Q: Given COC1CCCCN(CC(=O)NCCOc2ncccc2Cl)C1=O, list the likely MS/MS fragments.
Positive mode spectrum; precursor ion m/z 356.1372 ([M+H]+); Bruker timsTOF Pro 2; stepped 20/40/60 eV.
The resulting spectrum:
96.0818 15
98.0974 12
128.1078 25
156.1031 15
167.1190 10
184.0978 15
227.1404 100
CCS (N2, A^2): 174.4
